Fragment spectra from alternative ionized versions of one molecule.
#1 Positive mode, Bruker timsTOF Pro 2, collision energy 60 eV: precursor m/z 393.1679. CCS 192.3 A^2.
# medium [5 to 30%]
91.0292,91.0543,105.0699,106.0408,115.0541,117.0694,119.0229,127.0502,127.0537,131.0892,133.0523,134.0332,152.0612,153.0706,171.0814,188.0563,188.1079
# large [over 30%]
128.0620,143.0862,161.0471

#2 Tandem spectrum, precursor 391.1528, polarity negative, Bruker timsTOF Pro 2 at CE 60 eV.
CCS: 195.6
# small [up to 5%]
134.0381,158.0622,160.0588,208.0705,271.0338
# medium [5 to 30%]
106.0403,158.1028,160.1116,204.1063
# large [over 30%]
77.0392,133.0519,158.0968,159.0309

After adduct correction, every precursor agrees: 392.1606 from 393.1679 as [M+H]+, 392.1601 from 391.1528 as [M-H]-.
FORMULA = C20H20N6O3
FRAGMENTS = from the [M+H]+ precursor, 153.0706 C12H9+; 143.0862 C11H11+; 128.0620 C10H8+; 117.0694 C9H9+; 91.0543 C7H7+
SMILES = N1(C(=O)Nc2cccnc2-n2cncn2)CCC(c2ccccc2C(=O)O)CC1
